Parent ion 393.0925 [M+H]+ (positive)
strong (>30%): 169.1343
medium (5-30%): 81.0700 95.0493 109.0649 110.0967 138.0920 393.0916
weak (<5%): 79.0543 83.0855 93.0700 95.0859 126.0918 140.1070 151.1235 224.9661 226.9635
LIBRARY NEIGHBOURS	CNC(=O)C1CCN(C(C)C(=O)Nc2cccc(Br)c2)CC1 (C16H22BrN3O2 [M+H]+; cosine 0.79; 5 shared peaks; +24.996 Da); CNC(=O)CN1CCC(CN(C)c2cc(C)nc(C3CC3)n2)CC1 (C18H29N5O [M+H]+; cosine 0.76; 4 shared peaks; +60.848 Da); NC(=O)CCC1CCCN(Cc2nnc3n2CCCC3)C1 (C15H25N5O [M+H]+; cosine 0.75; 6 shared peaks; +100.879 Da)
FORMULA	C17H21BrN4O2
FRAGMENTS	169.1343 C9H17N2O+; 138.0920 C8H12NO+; 110.0967 C7H12N+; 109.0649 C7H9O+; 95.0859 C7H11+; 95.0493 C6H7O+; 81.0700 C6H9+; 79.0543 C6H7+
SMILES	CNC(=O)C1CCCCC1NCc1nnc(-c2ccccc2Br)o1
INSTRUMENT	Bruker timsTOF Pro 2
COLLISION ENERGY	20/40/60 eV combined
CCS	189.0
